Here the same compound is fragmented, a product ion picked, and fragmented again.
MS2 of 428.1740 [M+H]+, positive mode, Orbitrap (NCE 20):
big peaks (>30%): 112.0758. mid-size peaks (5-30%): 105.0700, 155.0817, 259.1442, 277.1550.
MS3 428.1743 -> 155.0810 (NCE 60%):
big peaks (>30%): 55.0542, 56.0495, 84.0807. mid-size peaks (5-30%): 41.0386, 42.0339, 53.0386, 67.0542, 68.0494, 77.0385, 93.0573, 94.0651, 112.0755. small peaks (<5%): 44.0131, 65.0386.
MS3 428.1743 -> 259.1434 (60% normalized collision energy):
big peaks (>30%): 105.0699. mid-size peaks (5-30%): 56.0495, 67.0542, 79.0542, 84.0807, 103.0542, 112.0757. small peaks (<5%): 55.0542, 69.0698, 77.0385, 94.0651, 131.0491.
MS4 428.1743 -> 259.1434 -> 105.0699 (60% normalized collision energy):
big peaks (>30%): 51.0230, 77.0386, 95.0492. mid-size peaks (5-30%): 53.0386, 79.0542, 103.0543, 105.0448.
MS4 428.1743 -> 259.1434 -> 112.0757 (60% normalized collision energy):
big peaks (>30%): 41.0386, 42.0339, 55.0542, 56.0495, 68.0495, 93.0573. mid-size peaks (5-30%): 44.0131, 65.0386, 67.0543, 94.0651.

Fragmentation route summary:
C23H27ClN3O3+ -(C16H16ClNO)-> C7H11N2O2+
C23H27ClN3O3+ -(C8H8ClNO)-> C15H19N2O2+ -(C7H10N2O2)-> C8H9+
C23H27ClN3O3+ -(C8H8ClNO)-> C15H19N2O2+ -(C9H9NO)-> C6H10NO+
1. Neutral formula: C23H26ClN3O3
2. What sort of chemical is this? Organoheterocyclic compounds > Benzoxazines
3. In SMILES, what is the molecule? CC(NC(=O)C1CCN(C(=O)N2CCOc3ccc(Cl)cc32)CC1)c1ccccc1
4. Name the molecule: 1-(6-CHLORO-3,4-DIHYDRO-2H-1,4-BENZOXAZINE-4-CARBONYL)-N-(1-PHENYLETHYL)PIPERIDINE-4-CARBOXAMIDE
